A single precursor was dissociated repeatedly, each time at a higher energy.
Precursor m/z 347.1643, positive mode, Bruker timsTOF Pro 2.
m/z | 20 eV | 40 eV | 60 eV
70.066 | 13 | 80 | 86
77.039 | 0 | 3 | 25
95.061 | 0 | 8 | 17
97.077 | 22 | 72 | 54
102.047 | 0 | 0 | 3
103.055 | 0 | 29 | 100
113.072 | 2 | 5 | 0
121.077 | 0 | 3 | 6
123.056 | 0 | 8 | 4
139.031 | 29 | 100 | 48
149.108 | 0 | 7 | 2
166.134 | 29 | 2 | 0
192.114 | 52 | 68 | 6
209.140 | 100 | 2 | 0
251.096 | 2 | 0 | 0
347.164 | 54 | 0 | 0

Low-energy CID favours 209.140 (C10H17N4O+), whereas high-energy CID favours 103.055 (C8H7+).
Adduct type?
[M+H]+
Assign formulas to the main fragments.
209.140 C10H17N4O+; 192.114 C10H14N3O+; 166.134 C9H16N3+; 139.031 C8H8Cl+; 103.055 C8H7+; 97.077 C5H9N2+; 95.061 C5H7N2+; 77.039 C6H5+
What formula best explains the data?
C18H23ClN4O
Structure, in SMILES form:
CC(NC(=O)N1CCCC1Cc1ccnn1C)c1ccc(Cl)cc1
